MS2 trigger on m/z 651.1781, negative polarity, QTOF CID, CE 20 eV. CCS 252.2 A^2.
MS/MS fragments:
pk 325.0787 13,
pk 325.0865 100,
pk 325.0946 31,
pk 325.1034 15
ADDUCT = [2M-H]-
FORMULA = C14H18N2O5S
PRECURSOR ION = C28H35N4O10S2-
